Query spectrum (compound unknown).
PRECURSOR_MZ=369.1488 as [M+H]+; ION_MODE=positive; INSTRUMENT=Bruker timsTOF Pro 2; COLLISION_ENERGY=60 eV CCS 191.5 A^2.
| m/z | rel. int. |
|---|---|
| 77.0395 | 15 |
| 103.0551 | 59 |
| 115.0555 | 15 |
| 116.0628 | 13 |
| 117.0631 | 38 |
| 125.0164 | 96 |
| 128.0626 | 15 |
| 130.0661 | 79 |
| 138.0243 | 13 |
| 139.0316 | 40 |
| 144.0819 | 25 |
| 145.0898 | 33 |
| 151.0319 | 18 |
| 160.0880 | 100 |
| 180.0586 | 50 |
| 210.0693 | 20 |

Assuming [M+H]+, what neutral mass results? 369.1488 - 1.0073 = 368.1415 Da.
Taking C20H21ClN4O from the 95 candidates at 10 ppm (+3.1 ppm error, RDBE 12).
What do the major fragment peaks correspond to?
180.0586 C10H11ClN+, loss of C10H11N3O
139.0316 C8H8Cl+, loss of C12H14N4O
130.0661 C9H8N+, loss of C11H14ClN3O
125.0164 C7H6Cl+, loss of C13H16N4O; chlorobenzyl
103.0551 C8H7+, loss of C12H15ClN4O
The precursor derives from 2-(4-chlorophenyl)-4-[(4-methyl-5-phenyl-4H-1,2,4-triazol-3-yl)methyl]morpholine (C20H21ClN4O), SMILES Cn1c(CN2CCOC(c3ccc(Cl)cc3)C2)nnc1-c1ccccc1.
